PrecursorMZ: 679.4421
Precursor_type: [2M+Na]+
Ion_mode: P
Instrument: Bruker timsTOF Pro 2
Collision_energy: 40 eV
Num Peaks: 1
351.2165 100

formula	C19H28N4O
